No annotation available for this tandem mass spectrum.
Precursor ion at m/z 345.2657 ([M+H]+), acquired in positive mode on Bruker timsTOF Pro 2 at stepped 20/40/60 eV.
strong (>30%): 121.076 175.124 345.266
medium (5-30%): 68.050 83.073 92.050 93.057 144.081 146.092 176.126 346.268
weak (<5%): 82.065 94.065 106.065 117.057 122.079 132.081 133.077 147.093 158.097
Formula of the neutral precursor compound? C20H32N4O
In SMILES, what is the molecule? CC(C)(C)C1NC(=O)CCC1NC1CCN(Cc2ccccn2)CC1
